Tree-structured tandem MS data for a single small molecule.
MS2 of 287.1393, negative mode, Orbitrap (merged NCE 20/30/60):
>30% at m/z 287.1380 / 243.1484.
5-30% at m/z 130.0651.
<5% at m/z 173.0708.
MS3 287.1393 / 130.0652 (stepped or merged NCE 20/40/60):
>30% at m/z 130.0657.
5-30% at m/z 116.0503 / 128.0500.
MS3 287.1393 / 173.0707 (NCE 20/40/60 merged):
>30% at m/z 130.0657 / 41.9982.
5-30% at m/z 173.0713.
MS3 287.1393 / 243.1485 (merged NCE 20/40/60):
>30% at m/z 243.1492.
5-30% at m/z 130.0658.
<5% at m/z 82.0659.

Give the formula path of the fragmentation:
C16H19N2O3-, minus C6H10O2 gives C10H9N2O-
C16H19N2O3-, minus CO2 gives C15H19N2O-
Question: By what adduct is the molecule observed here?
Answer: [M-H]-
Question: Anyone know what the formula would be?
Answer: C16H20N2O3
Question: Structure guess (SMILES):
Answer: CCC(C)C(NC(=O)c1ccc2c(ccn2C)c1)C(=O)O
